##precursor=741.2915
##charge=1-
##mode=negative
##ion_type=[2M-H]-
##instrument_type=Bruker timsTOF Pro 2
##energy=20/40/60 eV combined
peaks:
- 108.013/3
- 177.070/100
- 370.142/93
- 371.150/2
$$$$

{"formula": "C14H24F3N3O3S", "rdbe": "3"}
